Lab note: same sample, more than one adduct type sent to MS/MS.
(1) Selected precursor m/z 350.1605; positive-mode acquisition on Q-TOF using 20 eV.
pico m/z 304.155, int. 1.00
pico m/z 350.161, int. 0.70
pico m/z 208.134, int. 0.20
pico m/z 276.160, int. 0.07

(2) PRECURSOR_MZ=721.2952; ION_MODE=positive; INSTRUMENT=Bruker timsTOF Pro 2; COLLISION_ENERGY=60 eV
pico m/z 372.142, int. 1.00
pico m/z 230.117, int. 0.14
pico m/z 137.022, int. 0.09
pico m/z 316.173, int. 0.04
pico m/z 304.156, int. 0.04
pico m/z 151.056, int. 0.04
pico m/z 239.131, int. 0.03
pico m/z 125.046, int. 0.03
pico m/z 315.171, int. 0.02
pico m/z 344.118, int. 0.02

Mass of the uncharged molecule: 349.1532 from 350.1605 as [M+H]+; 349.1530 from 721.2952 as [2M+Na]+.
Which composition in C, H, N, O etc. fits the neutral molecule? C18H23NO6. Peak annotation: from the [M+H]+ precursor, 304.155 C17H22NO4+, 276.160 C16H22NO3+, 208.134 C12H18NO2+. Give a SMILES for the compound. CCCN(CC1COc2ccccc2O1)C(=O)C1CCC(C(=O)O)O1.
